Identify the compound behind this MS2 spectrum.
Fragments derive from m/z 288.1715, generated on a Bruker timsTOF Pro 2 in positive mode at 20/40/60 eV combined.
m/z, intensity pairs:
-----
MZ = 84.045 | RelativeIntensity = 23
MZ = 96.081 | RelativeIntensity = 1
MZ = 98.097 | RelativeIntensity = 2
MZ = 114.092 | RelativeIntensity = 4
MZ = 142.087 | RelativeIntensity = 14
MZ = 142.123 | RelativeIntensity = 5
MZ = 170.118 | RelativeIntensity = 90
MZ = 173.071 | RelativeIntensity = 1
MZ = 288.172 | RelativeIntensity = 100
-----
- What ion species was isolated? [M+H]+
- Based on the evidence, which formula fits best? C16H21N3O2
- In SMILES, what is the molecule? CC1CN(C(=O)CCn2cnc3ccccc32)CC(C)O1
